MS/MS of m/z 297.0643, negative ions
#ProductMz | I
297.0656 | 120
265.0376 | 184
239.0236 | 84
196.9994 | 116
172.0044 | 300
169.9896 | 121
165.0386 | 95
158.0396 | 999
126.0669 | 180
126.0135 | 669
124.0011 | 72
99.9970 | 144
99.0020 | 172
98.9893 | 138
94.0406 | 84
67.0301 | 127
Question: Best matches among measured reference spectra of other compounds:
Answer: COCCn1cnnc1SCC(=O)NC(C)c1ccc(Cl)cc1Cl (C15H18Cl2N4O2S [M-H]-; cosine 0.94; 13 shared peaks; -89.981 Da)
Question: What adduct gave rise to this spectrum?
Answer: [M-H]-
Question: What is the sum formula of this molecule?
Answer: C9H13F3N4O2S
Question: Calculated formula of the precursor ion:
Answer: C9H12F3N4O2S-
Question: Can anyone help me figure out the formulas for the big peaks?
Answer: 265.0376 C8H8F3N4OS-; 172.0044 C4H5F3NOS-; 158.0396 C5H8N3OS-; 126.0669 C5H8N3O-; 126.0135 C4H4N3S-
Question: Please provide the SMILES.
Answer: COCCn1cnnc1SCC(=O)NCC(F)(F)F
Question: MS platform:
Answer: Bruker timsTOF Pro 2
Question: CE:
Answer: 20/40/60 eV combined
Question: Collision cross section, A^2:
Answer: 159.3
